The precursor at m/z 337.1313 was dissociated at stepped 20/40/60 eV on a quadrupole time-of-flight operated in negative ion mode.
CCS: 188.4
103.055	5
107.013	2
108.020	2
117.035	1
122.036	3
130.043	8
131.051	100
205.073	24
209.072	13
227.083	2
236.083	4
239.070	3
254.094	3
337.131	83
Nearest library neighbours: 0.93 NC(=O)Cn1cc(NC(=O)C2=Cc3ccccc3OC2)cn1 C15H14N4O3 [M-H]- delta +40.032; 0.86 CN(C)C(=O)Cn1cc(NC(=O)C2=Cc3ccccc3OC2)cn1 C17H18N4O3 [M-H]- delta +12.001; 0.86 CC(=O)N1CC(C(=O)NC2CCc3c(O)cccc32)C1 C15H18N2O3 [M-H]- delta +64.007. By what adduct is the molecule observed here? [M-H]-. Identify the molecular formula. C18H18N4O3. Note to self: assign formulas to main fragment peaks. 209.072 C13H9N2O-, 205.073 C9H9N4O2-, 131.051 C9H7O-, 130.043 C7H4N3-, 103.055 C8H7-. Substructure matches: amide; benzene ring; pyrazole. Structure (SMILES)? O=C(Cn1cc(NC(=O)C2=Cc3ccccc3OC2)cn1)NC1CC1. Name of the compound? N-{1-[(cyclopropylcarbamoyl)methyl]-1H-pyrazol-4-yl}-2H-chromene-3-carboxamide.
